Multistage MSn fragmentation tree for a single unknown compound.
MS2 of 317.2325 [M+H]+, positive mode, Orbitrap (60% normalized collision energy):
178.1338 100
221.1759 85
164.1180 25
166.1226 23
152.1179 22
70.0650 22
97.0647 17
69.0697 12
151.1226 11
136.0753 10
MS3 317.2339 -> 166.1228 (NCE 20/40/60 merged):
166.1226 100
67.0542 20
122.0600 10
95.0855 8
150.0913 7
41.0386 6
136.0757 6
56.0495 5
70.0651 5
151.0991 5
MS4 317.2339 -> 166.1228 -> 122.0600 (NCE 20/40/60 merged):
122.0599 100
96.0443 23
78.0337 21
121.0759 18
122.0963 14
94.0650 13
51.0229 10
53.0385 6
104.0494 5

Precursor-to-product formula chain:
C18H29N4O+ -(C8H13N3)-> C10H16NO+ -(C3H8)-> C7H8NO+
Question: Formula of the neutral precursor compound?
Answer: C18H28N4O
Question: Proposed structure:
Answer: Cc1cc(N2CCN(C(=O)C3CC3(C)C)CC2)nc(C(C)C)n1
